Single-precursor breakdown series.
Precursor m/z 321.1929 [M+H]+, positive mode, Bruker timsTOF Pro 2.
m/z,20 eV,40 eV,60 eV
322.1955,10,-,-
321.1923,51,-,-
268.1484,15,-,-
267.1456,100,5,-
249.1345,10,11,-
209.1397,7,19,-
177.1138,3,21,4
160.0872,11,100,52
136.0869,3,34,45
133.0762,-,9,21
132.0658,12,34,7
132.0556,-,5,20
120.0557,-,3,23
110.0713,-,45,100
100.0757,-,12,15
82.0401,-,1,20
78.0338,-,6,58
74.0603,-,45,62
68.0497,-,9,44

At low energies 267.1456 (C12H19N4O3+) dominates the spectrum; 110.0713 (C5H8N3+) does so at high energies.
Q: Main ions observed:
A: 267.1456 C12H19N4O3+; 249.1345 C12H17N4O2+; 209.1397 C10H17N4O+; 177.1138 C9H13N4+; 160.0872 C9H10N3+; 136.0869 C7H10N3+; 133.0762 C8H9N2+; 132.0658 C5H10NO3+
Q: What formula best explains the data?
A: C16H24N4O3
Q: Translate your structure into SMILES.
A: COC1CC(c2nc(C3CC3)n[nH]2)N(C(=O)COCC2CC2)C1
Q: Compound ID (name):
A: 1-[(2S,4R)-2-(3-cyclopropyl-1H-1,2,4-triazol-5-yl)-4-methoxypyrrolidin-1-yl]-2-(cyclopropylmethoxy)ethan-1-one
